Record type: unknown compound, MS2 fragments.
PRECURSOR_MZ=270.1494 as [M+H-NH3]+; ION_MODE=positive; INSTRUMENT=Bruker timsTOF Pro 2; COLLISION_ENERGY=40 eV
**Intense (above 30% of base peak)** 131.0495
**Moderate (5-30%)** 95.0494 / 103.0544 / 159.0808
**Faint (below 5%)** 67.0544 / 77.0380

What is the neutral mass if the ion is [M+H-NH3]+? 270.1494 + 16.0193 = 286.1687 Da.
Taking C17H22N2O2 from the 16 candidates at 10 ppm (+1.9 ppm error, RDBE 8).
Main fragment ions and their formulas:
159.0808 C11H11O+, loss of C6H9NO
131.0495 C9H7O+, loss of C8H13NO
103.0544 C8H7+, loss of C9H13NO2
95.0494 C6H7O+, loss of C11H13NO
Fragments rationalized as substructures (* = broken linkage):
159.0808 *C(=O)c1ccc(C2CCC2)cc1
95.0494 *C(=O)C1CCCC1*
Annotation: NC(=O)C1CCCC1NC(=O)c1ccc(C2CCC2)cc1, C17H22N2O2
